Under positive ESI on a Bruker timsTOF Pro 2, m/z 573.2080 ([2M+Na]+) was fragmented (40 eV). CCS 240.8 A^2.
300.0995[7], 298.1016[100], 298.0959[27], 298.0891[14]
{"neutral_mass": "275.1092", "formula": "C14H17N3OS"}
